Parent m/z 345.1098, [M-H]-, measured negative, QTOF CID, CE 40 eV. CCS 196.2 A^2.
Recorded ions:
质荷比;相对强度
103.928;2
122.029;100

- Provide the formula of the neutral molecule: C15H20F2N2O3S
- Which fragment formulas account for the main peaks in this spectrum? 122.029 C3H8NO2S-
- Give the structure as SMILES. c1(C(=O)N2CCC(S(=O)(=O)NC(C)C)C2)ccc(C(F)F)cc1
- So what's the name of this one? 1-[4-(difluoromethyl)benzoyl]-N-(propan-2-yl)pyrrolidine-3-sulfonamide
